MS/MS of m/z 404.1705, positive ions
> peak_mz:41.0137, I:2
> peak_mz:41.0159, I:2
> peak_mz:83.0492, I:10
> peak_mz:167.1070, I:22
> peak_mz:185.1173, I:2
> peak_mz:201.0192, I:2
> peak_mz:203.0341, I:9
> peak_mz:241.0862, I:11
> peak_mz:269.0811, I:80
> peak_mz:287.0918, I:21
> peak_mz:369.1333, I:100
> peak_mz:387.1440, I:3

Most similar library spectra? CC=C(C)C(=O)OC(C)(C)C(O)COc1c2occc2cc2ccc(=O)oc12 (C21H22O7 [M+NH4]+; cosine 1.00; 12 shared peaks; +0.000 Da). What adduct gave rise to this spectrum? [M+NH4]+. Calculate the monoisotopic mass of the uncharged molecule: 386.1366. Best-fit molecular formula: C21H22O7. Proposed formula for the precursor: C21H26NO7+. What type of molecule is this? Phenylpropanoids and polyketides > Coumarins and derivatives > Furanocoumarins. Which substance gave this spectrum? Tomasin. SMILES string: CC=C(C)C(=O)OC(COc1c2occc2cc2ccc(=O)oc12)C(C)(C)O. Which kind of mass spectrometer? Orbitrap ID-X. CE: NCE 15%.
